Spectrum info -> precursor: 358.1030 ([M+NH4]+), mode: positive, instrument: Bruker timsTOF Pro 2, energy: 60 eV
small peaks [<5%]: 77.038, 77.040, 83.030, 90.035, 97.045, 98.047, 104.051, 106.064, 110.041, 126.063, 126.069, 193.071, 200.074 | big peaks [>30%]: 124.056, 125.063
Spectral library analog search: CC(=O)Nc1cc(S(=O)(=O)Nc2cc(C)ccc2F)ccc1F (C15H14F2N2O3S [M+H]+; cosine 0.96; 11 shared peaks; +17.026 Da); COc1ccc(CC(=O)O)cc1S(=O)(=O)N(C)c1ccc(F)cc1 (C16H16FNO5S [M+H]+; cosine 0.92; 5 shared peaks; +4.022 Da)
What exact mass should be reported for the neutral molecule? 340.0693
Formula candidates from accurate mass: C15H14F2N2O3S (-0.4 ppm), C12H21ClN2O3S2 (+2.8 ppm), C12H15F3N2O4S (-3.8 ppm), C10H18ClFN6S2 (-4.5 ppm), C12H21ClF4S2 (-5.2 ppm); 114 CHNOPSFCl formulas within 10 ppm
Which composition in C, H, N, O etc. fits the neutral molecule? C15H14F2N2O3S
Precursor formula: C15H18F2N3O3S+
Peaks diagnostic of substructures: 77.038 = phenyl
SMILES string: CC(=O)Nc1cc(S(=O)(=O)Nc2ccc(C)c(F)c2)ccc1F
